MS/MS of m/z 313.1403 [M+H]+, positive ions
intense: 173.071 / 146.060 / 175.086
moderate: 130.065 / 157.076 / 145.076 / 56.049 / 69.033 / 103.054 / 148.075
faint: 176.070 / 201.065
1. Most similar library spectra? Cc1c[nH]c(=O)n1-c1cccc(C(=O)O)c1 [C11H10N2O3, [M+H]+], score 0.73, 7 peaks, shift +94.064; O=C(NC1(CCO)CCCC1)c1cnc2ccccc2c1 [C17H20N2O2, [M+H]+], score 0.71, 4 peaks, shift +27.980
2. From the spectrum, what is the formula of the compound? C15H16N6O2
3. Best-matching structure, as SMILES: Cc1cc(=O)[nH]c2cc(NC(=O)CCCn3cnnn3)ccc12
4. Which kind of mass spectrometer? Orbitrap ID-X
5. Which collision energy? 60% (normalized)
